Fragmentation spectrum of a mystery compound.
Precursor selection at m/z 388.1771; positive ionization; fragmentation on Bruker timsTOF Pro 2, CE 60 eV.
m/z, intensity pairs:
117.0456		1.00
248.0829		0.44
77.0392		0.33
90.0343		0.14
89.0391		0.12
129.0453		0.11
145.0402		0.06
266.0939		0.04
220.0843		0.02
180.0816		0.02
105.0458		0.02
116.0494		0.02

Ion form [M+H]+; neutral M computed as 388.1771 - 1.0073 = 387.1698.
Got 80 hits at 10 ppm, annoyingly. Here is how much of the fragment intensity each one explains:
C22H21N5O2 +0.8 ppm, 100%
C17H24F3N5S -1.6 ppm, 99%
C14H25N7O4S +2.5 ppm, 100%
Tie-break: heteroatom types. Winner C22H21N5O2 (+0.8 ppm, RDBE 15); runner-up C14H25N7O4S needs more element kinds.
Major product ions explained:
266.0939 C15H12N3O2+, loss of C7H10N2
248.0829 C15H10N3O+, loss of C7H12N2O
129.0453 C8H5N2+, loss of C14H17N3O2
117.0456 C7H5N2+, loss of C15H17N3O2
90.0343 C6H4N+, loss of C16H18N4O2
89.0391 C7H5+, loss of C15H17N5O2
77.0392 C6H5+, loss of C16H17N5O2; phenyl
Annotated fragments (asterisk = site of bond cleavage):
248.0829 *C(=O)c1nc(-c2ccccc2)n(-c2ccccc2)n1
Candidate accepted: O=C1CC2(CCN(C(=O)c3nc(-c4ccccc4)n(-c4ccccc4)n3)C2)CN1, C22H21N5O2.
